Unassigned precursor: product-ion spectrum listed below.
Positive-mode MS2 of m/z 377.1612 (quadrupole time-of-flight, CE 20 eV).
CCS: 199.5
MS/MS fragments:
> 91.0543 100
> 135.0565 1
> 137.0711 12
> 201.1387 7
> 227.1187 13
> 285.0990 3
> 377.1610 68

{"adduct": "[M+H]+", "formula": "C21H20N4O3", "smiles": "CC(C)c1c(C(=O)Nc2ccc3oc(=O)[nH]c3c2)cnn1Cc1ccccc1", "name": "1-benzyl-N-(2-oxo-2,3-dihydro-1,3-benzoxazol-5-yl)-5-(propan-2-yl)-1H-pyrazole-4-carboxamide"}
